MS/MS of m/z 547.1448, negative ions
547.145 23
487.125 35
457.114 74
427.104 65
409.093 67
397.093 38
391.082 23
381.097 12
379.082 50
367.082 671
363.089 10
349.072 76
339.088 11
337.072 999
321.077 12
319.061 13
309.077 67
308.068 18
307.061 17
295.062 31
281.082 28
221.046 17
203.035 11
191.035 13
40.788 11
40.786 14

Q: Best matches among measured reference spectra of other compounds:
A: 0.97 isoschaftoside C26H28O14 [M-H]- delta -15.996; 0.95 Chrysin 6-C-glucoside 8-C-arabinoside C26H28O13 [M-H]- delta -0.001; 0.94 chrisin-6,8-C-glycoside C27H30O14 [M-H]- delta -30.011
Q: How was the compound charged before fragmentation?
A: [M-H]-
Q: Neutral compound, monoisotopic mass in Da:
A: 548.1530
Q: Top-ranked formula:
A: C26H28O13
Q: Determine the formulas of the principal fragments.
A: 367.082 C20H15O7-, 349.072 C20H13O6-, 337.072 C19H13O6-
Q: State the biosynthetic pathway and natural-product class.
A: Shikimates and Phenylpropanoids / Flavonoids
Q: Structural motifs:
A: phenol; alcohol; benzene ring
Q: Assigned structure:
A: O=c1cc(-c2ccccc2)oc2c(C3OC(CO)C(O)C(O)C3O)c(O)c(C3OCC(O)C(O)C3O)c(O)c12
Q: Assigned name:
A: Chrysin 6-C-arabinoside 8-C-glucoside
Q: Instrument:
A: Orbitrap ID-X
Q: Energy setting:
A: NCE 45
